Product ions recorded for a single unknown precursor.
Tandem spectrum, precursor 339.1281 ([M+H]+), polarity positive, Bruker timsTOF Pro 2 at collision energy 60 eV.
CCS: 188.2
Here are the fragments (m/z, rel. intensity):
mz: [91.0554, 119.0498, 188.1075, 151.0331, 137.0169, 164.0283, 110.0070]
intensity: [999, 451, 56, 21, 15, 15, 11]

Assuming [M+H]+, what neutral mass results? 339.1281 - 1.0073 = 338.1208 Da.
At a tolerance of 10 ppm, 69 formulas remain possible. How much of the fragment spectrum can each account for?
C15H19FN4O2S -1.3 ppm, 100%
C18H18N4OS +2.0 ppm, 100%
C10H14N10O4 +2.6 ppm, 99%
C16H23N2O2PS -2.8 ppm, 100%
C17H23ClN2OS -3.4 ppm, 100%
Explained-intensity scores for C18H18N4OS and C15H19FN4O2S are indistinguishable; the molecular formula is C18H18N4OS (+2.0 ppm, RDBE 12).
So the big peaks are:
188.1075 C12H14NO+, loss of C6H5N3S
119.0498 C8H7O+, loss of C10H12N4S
91.0554 C7H7+, loss of C11H12N4OS
In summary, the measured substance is Cc1cccc(C(=O)N2CCN(c3nc4cccnc4s3)CC2)c1, of composition C18H18N4OS.
Heads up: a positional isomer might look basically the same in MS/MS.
